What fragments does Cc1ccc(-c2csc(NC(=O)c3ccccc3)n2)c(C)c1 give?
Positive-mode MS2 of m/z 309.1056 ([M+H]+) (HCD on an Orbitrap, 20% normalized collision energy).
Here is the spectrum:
105.033 54 C7H5O+
206.063 2
291.095 8 C18H15N2S+
309.106 100 C18H17N2OS+
